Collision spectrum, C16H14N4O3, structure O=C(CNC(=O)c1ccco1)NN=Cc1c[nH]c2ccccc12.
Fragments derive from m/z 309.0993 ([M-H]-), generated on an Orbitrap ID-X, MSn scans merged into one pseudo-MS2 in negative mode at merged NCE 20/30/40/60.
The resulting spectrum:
# +++ (above 30% of base peak)
141.0457; 143.0613; 309.0998; 158.0722
# ++ (5-30%)
116.0506; 65.0144; 99.0200; 41.9983
# + (below 5%)
167.0459; 64.0066; 142.0536; 150.0192
